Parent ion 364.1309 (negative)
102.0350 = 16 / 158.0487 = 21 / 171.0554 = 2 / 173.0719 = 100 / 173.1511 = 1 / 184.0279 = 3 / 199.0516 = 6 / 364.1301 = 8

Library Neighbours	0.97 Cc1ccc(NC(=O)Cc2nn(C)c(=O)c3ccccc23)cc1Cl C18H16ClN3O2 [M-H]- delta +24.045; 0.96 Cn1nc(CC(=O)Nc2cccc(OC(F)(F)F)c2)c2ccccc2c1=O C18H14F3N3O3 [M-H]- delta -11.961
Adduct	[M-H]-
Candidate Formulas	C20H19N3O4 (+1.7 ppm), C10H25FN3O8P (+5.1 ppm), C17H29ClFNS2 (-8.8 ppm), C23H21ClFN (+9.6 ppm); 86 CHNOPSFCl formulas within 10 ppm
Formula	C20H19N3O4
Fragments	199.0516 C11H7N2O2-; 173.0719 C10H9N2O-; 158.0487 C9H6N2O-; 102.0350 C7H4N-
Smiles	Cn1nc(CC(=O)Nc2ccc3c(c2)OCCCO3)c2ccccc2c1=O
Instrument	Bruker timsTOF Pro 2
Collision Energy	stepped 20/40/60 eV
Ccs	194.3
